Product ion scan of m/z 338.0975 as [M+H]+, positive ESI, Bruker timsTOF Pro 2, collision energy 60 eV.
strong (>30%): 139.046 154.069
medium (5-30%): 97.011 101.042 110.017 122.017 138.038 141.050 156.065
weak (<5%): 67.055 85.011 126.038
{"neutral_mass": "337.0896", "precursor_ion": "C15H17FN3O3S+", "fragments": "139.046 C7H9NS+, 138.038 C7H8NS+, 97.011 C5H5S+", "formula": "C15H16FN3O3S", "rdbe": "9", "groups": "amide; nitro; benzene ring; thiazole; aryl fluoride", "smiles": "Fc1cc([N+](=O)[O-])ccc1C(=O)NCCc1nc(CC)c(C)s1"}
